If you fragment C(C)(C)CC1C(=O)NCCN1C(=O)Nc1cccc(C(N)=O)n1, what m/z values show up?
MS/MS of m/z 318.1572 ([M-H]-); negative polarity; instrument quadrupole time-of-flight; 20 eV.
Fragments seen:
strong (>30%): 162.0311 [C7H4N3O2-] 318.1581 [C15H20N5O3-]
medium (5-30%): 155.1193 [C8H15N2O-] 275.1520 [C14H19N4O2-]
weak (<5%): 136.0509 [C6H6N3O-] 181.0974 [C9H13N2O2-]
CCS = 180.4
